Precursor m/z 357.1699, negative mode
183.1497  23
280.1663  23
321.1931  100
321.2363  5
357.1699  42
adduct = [M+Cl]-
formula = C16H26N4O3
fragments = 321.1931 C16H25N4O3-, 280.1663 C14H22N3O3-, 183.1497 C10H19N2O-
smiles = Cc1noc(C)c1NC(=O)N1CCCC(CNC(=O)C(C)C)C1
instrument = Orbitrap ID-X
collision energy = NCE 20
